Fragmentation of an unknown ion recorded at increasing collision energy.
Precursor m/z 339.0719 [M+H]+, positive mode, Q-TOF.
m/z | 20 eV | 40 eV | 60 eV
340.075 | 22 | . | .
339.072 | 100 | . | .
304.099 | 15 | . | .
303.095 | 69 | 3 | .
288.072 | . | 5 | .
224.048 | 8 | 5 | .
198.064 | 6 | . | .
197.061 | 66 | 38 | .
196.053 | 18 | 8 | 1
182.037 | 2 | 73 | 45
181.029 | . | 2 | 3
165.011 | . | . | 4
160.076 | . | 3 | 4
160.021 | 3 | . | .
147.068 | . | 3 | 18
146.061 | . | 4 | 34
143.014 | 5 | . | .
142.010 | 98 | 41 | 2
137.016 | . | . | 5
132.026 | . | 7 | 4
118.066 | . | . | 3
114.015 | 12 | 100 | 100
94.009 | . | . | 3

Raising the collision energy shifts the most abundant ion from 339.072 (C16H14ClF2N2O2+) to 114.015 (C5H2F2N+).
{"formula": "C16H13ClF2N2O2", "name": "5-chloro-1-(3,5-difluoropyridine-2-carbonyl)-8-methoxy-1,2,3,4-tetrahydroquinoline", "smiles": "C(=O)(c1ncc(F)cc1F)N1CCCc2c(Cl)ccc(OC)c21"}
